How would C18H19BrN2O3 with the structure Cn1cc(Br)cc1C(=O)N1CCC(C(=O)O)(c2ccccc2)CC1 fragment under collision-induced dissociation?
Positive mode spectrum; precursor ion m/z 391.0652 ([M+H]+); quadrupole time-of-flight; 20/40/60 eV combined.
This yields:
[78.0347, 4],[79.0424, 4],[128.0624, 2],[130.9495, 6],[143.0861, 2],[157.9604, 13],[160.1127, 9],[185.9554, 100],[188.1073, 2],[232.0976, 4],[345.0603, 8],[391.0660, 11]
Ion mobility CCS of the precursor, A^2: 187.4
